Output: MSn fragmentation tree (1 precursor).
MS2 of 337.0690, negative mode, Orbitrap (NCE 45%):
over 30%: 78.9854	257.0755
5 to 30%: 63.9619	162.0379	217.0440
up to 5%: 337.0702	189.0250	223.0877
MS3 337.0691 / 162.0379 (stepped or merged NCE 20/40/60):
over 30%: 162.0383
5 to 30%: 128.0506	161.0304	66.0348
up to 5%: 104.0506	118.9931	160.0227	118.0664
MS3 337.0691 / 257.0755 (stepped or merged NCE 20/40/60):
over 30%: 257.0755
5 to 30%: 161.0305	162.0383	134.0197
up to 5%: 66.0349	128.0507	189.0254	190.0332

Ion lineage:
C15H17N2O3S2-, minus C6H9NO3S gives C9H8NS-
C15H17N2O3S2-, minus CH4O2S gives C14H13N2OS-
ADDUCT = [M-H]-
FORMULA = C15H18N2O3S2
SMILES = Cc1ccc(-c2c[nH]cc2C(=O)N2CCC(S(C)(=O)=O)C2)s1
